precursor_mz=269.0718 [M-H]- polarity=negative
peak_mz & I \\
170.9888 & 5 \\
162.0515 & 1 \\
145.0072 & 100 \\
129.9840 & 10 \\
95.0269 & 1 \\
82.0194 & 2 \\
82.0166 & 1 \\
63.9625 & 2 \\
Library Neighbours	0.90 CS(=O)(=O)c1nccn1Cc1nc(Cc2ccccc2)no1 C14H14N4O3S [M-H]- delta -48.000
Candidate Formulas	C10H14N4O3S (+1.5 ppm), C8H16F2N4S2 (+2.3 ppm), C7H15FN4O4S (-2.7 ppm), C11H15N2O4P (+7.9 ppm), C10H17ClF2N2S (+8.0 ppm); 31 CHNOPSFCl formulas within 10 ppm
Formula	C10H14N4O3S
Smiles	CC(C)c1noc(Cn2ccnc2S(C)(=O)=O)n1
Name	5-[(2-methanesulfonyl-1H-imidazol-1-yl)methyl]-3-(propan-2-yl)-1,2,4-oxadiazole
Instrument	Bruker timsTOF Pro 2
Collision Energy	20/40/60 eV combined
Ccs	159.2
